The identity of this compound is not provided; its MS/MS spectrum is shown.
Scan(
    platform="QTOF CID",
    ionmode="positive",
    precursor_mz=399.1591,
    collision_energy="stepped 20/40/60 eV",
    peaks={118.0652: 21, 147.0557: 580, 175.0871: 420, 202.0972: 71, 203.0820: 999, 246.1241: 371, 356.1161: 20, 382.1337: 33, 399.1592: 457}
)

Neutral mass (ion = [M+H]+): 399.1591 - 1.0073 = 398.1518 Da.
Accurate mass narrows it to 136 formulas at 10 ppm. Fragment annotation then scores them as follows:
C14H23ClN10S +0.5 ppm, 100%
C16H20F2N6O4 +1.0 ppm, 100%
C18H26N2O6S +1.7 ppm, 100%
C21H23ClN4O2 +2.2 ppm, 100%
Equal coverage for C21H23ClN4O2 and C14H23ClN10S in the MS/MS; the formula we report is C21H23ClN4O2 (+2.2 ppm, RDBE 12).
Reading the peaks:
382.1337 C21H21ClN3O2+, loss of ammonia (H3N)
246.1241 C13H16N3O2+, loss of C8H8ClN
203.0820 C11H11N2O2+, loss of C10H13ClN2
202.0972 C11H12N3O+, loss of C10H12ClNO
175.0871 C10H11N2O+, loss of C11H13ClN2O
147.0557 C8H7N2O+, loss of C13H17ClN2O
Fragment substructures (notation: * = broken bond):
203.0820 *C(=O)c1cccc(N2CCCNC2=O)c1
175.0871 *c1cccc(N2CCCNC2=O)c1
Record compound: 1-{3-[3-(3-chlorophenyl)piperazine-1-carbonyl]phenyl}-1,3-diazinan-2-one [C21H23ClN4O2] O=C(c1cccc(N2CCCNC2=O)c1)N1CCNC(c2cccc(Cl)c2)C1
